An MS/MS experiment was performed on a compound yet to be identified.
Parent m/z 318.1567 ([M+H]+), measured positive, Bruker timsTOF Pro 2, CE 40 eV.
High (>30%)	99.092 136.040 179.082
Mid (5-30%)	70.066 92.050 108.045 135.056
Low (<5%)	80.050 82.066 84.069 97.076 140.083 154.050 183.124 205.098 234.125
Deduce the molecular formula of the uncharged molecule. C15H19N5O3. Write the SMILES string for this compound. Cc1nc(CN2CCN(C(=O)c3cncc(C)c3O)CC2)no1.
